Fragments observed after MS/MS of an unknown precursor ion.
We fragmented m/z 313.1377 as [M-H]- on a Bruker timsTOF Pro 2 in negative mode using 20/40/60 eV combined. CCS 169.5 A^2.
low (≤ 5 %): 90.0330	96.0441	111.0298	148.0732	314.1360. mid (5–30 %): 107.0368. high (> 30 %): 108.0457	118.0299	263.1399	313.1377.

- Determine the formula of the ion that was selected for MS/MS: C15H19F2N2O3-
- What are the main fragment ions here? 263.1399 C14H19N2O3-; 118.0299 C7H4NO-; 108.0457 C6H6NO-
- m/z 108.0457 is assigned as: C6H6NO-
- From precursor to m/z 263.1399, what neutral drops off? CF2
- Formula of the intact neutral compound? C15H20F2N2O3
- What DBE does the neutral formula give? 6
- Structural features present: amide; alcohol; tertiary amine; benzene ring; pyrrolidine
- Resolved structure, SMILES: c1(OC(F)F)ccccc1NC(=O)C(C)N1CC(C)C(O)C1
